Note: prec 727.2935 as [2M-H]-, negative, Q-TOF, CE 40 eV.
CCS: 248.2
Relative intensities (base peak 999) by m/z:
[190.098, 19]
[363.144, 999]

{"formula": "C18H19F3N4O", "fragments": "363.144 C18H18F3N4O-"}
